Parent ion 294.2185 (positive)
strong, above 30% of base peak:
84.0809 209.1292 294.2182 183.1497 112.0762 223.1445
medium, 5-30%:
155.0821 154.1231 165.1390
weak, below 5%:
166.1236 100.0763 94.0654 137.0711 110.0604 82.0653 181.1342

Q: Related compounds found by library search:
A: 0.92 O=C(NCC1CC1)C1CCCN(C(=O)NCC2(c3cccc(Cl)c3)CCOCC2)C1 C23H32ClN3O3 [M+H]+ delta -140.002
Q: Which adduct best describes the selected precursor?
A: [M+H]+
Q: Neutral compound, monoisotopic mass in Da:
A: 293.2103
Q: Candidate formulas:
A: C14H32NO3P (-2.6 ppm), C16H27N3O2 (+3.1 ppm), C11H25F2N7 (-9.3 ppm); 9 CHNOPSFCl formulas within 10 ppm
Q: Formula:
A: C16H27N3O2
Q: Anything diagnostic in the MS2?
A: 84.0809 = tetrahydropyridinium (piperidine type)
Q: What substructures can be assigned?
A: amide; urea; piperidine
Q: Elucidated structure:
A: O=C(NCC1CC1)C1CCCN(C(=O)NCC2CCC2)C1
Q: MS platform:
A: Bruker timsTOF Pro 2
Q: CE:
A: stepped 20/40/60 eV
Q: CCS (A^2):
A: 177.0
